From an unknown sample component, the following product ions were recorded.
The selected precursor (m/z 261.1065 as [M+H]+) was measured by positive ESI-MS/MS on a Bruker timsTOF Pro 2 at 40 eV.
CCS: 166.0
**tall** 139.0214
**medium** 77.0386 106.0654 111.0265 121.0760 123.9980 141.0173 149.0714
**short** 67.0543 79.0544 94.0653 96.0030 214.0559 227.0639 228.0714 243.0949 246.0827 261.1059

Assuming [M+H]+, subtracting the adduct gives 261.1065 - 1.0073 = 260.0992 Da for the neutral.
With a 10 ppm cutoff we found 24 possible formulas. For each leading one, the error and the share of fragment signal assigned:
C11H17FN2O2S -1.0 ppm, 96%
C6H18ClFN6S +2.3 ppm, 81%
C12H21O2PS -2.9 ppm, 72%
C14H16N2OS +3.4 ppm, 97%
C11H20N2OS2 -9.5 ppm, 89%
Result: C14H16N2OS (+3.4 ppm, RDBE 8). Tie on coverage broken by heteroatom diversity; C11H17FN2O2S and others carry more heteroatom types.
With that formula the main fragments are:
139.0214 C7H7OS+, loss of C7H10N2
123.9980 C6H4OS+, loss of C8H13N2
121.0760 C7H9N2+, loss of C7H8OS
106.0654 C7H8N+, loss of C7H9NOS
77.0386 C6H5+, loss of C8H12N2OS
Interpreted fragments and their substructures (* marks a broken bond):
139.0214 *C(=O)c1ccc(CC)s1
123.9980 *Cc1ccc(C(*)=O)s1
121.0760 *NCc1ccc(C)nc1
106.0654 *Cc1ccc(C)nc1
These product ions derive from CCc1ccc(C(=O)NCc2ccc(C)nc2)s1, molecular formula C14H16N2OS.
